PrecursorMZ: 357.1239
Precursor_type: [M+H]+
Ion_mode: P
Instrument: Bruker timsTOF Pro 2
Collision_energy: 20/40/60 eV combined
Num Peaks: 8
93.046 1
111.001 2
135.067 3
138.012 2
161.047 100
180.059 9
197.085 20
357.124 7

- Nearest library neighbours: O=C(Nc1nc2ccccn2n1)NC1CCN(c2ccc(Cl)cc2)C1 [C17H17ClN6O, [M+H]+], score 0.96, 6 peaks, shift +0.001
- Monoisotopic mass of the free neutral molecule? 356.1152
- What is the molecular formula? C17H17ClN6O
- Ring/double-bond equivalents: 12
- Translate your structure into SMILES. O=C(Nc1nc2ccccn2n1)NC1CCN(c2cccc(Cl)c2)C1
- Which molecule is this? 3-[1-(3-chlorophenyl)pyrrolidin-3-yl]-1-{[1,2,4]triazolo[1,5-a]pyridin-2-yl}urea
